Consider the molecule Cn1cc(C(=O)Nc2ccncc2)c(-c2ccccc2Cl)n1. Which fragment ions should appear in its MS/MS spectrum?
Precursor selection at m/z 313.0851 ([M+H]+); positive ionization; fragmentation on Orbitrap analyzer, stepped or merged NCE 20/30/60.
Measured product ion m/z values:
strong (>30%): 219.0323 [C11H8ClN2O+]
medium (5-30%): 42.0339 96.0443 150.0106 156.0683 [C10H8N2+] 178.0056 184.0634 313.0853 [C16H14ClN4O+]
weak (<5%): 128.0621 155.0604 [C10H7N2+] 163.9899
